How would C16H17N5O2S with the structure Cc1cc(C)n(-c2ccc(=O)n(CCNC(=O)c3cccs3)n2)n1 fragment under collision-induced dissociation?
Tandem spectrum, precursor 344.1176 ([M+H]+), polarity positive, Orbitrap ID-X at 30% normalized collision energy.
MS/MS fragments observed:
* [344.1169,10] = C16H18N5O2S+
* [260.1140,8] = C12H14N5O2+
* [217.1082,32] = C11H13N4O+
* [191.0925,8] = C9H11N4O+
* [154.0318,100] = C7H8NOS+
* [110.9897,36] = C5H3OS+
